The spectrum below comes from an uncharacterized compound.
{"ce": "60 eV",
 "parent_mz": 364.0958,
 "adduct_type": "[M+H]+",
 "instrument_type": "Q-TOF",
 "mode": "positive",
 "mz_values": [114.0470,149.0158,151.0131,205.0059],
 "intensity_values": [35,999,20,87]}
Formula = C18H18ClNO5
Smiles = O=C(O)CN(C(=O)c1ccc(-c2ccccc2Cl)o1)C1CCOCC1
